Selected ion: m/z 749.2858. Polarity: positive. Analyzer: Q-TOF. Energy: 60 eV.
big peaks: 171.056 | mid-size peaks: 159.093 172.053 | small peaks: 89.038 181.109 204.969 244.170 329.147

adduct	[2M+H]+
formula	C21H18N4O3
fragments	171.056 C10H7N2O+, 159.093 C10H11N2+, 89.038 C7H5+
groups	carboxylic acid; amide; benzene ring; indole; pyrazole
smiles	O=C(NC(Cc1c[nH]c2ccccc12)C(=O)O)c1ccc(-n2cccn2)cc1
